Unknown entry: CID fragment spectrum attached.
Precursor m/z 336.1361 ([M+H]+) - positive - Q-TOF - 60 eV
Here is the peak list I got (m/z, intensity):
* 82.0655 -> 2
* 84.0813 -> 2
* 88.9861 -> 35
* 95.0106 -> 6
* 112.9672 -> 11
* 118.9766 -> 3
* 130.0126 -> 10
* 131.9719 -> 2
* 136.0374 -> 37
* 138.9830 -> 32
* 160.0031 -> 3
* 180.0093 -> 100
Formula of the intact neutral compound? C14H20F3N3OS. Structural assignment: CCNC(=O)C1CCN(Cc2sc(C)nc2C(F)(F)F)CC1.
